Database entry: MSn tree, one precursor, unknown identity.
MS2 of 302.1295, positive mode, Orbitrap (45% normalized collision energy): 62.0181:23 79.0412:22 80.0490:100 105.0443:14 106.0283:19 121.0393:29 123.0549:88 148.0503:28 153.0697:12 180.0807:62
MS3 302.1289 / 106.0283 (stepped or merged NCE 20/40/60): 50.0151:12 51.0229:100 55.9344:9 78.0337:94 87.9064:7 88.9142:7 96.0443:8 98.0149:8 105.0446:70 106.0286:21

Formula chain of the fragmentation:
C19H16N3O+, minus C13H12N2 gives C6H4NO+
1. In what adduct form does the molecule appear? [M+H]+
2. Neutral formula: C19H15N3O
3. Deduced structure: O=C(NN=Cc1ccc2c3c(cccc13)CC2)c1cccnc1
